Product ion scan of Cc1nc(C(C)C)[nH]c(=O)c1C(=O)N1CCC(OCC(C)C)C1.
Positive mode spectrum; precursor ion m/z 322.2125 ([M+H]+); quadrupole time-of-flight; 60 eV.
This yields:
m/z: 67.017 | I: 33 <C4H3O+>; m/z: 68.050 | I: 41 <C4H6N+>; m/z: 68.997 | I: 84; m/z: 70.065 | I: 999 <C4H8N+>; m/z: 84.046 | I: 22 <C4H6NO+>; m/z: 88.077 | I: 25 <C4H10NO+>; m/z: 96.045 | I: 28 <C5H6NO+>; m/z: 108.070 | I: 25 <C6H8N2+>; m/z: 110.024 | I: 192 <C5H4NO2+>; m/z: 111.092 | I: 275 <C6H11N2+>; m/z: 144.139 | I: 27 <C8H18NO+>; m/z: 179.082 | I: 678 <C9H11N2O2+>
Ion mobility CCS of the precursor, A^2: 182.5
